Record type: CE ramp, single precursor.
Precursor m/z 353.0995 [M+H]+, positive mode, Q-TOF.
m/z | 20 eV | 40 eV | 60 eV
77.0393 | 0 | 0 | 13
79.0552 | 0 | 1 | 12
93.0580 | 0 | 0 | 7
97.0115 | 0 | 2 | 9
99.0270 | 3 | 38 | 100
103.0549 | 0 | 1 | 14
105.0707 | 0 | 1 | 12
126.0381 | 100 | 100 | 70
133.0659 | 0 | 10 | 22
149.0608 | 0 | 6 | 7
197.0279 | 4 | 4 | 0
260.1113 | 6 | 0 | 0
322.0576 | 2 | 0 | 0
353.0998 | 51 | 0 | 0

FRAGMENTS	133.0659 C9H9O+, 126.0381 C6H8NS+, 105.0707 C8H9+, 103.0549 C8H7+, 79.0552 C6H7+, 77.0393 C6H5+
FORMULA	C16H20N2O3S2
SMILES	C1c2cc(S(=O)(=O)N(C)Cc3ncc(CC)s3)ccc2OC1C
